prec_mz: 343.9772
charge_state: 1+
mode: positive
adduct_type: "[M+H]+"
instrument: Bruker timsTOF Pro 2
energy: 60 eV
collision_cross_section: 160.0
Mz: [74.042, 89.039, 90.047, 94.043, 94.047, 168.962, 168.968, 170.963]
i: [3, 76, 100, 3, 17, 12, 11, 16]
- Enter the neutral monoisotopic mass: 342.9689
- What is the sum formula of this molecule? C10H12BrF2NO3S
- What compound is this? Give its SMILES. Cc1c(Br)cccc1S(=O)(=O)NCC(F)(F)CO
